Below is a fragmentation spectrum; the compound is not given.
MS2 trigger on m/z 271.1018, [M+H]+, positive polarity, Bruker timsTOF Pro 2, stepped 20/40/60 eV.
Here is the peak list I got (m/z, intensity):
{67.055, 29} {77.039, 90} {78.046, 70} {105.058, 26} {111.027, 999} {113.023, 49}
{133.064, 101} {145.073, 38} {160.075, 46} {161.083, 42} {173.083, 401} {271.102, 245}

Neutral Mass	270.0939
Fragments	173.083 C9H9N4+, 161.083 C8H9N4+, 160.075 C8H8N4+, 111.027 C6H7S+, 78.046 C6H6+, 77.039 C6H5+
Formula	C14H14N4S
Groups	aniline nitrogen; benzene ring; thiophene
Smiles	Cc1ccc(CNc2cccc(-c3nnc[nH]3)c2)s1
